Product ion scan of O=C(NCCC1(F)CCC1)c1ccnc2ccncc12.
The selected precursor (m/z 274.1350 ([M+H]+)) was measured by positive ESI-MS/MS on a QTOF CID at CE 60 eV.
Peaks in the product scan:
{102.0343, 59},{103.0421, 382},{129.0455, 163},{130.0532, 999},{159.0556, 28},{168.0569, 39},{174.0667, 56},{186.0671, 57}
Collision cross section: 167.0
